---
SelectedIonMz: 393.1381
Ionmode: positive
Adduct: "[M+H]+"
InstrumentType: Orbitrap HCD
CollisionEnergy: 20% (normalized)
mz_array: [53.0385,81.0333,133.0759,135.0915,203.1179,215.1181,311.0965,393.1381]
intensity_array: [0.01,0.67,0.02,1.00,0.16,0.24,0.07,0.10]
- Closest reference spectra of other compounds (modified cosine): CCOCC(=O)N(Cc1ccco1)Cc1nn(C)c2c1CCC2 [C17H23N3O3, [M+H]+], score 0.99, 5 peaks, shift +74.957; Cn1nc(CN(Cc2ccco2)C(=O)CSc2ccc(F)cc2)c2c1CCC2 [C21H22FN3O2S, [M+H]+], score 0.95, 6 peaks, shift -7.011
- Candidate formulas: C21H20N4O2S (+0.3 ppm), C22H26Cl2O2 (-0.4 ppm), C13H30ClN2O5PS (+1.7 ppm), C19H25N2O3PS (-3.9 ppm), C14H23ClFN6O2P (+4.0 ppm); 76 CHNOPSFCl formulas within 5 ppm
- Anyone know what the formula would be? C21H20N4O2S
- SMILES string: Cn1nc(CN(Cc2ccco2)C(=O)c2nc3ccccc3s2)c2c1CCC2
